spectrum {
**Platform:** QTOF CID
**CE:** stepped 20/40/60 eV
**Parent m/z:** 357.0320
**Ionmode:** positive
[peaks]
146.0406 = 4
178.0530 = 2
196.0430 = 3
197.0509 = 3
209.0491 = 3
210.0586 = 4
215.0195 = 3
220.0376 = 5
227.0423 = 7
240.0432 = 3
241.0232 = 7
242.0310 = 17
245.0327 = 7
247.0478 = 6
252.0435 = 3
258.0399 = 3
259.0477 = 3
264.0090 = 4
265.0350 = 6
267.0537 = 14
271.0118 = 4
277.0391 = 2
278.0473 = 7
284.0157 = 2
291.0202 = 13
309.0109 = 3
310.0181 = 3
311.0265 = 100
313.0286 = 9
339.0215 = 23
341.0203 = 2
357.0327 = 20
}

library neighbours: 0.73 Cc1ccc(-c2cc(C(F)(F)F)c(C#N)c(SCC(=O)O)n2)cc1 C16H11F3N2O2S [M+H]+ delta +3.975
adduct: [M+H]+
formula: C15H8F4N2O2S
precursor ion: C15H9F4N2O2S+
fragments: 339.0215 C15H7F4N2OS+; 311.0265 C14H7F4N2S+; 291.0202 C14H6F3N2S+; 267.0537 C13H7F4N2+; 242.0310 C13H7FN2S+
smiles: O=C(O)CSc1nc(-c2ccc(F)cc2)cc(C(F)(F)F)c1C#N
